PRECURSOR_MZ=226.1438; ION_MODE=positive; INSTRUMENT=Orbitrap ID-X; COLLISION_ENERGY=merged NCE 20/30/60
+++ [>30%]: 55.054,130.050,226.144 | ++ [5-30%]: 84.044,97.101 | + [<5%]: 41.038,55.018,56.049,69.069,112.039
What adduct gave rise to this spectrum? [M+H]+. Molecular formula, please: C12H19NO3. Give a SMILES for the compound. O=C(O)C1CC(=O)N(C2CCCCCC2)C1. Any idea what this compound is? 1-cycloheptyl-5-oxopyrrolidine-3-carboxylic acid.
